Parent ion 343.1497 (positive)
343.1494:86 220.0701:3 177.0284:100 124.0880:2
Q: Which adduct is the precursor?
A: [M+H]+
Q: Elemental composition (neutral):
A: C14H17F3N6O
Q: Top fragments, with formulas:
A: 220.0701 C8H9F3N3O+, 177.0284 C6H4F3N2O+
Q: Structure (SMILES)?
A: CC(C)c1nnc2n1CCN(C(=O)c1cc(C(F)(F)F)n(C)n1)C2
Q: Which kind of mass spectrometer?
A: Bruker timsTOF Pro 2
Q: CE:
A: stepped 20/40/60 eV
Q: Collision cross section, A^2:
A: 180.0
